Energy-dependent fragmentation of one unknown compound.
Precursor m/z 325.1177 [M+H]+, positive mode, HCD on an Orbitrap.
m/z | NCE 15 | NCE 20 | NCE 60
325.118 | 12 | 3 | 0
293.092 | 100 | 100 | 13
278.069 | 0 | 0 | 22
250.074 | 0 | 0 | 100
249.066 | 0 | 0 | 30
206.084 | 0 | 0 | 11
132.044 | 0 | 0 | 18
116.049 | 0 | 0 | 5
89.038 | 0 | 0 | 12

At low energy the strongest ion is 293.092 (C17H13N2O3+), but at high energy 250.074 (C15H10N2O2+) outgrows it.
1. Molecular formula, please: C18H16N2O4
2. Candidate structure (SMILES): O(C)C(=O)c1ncn(-c2ccc(OC)cc2)c1-c1ccccc1O
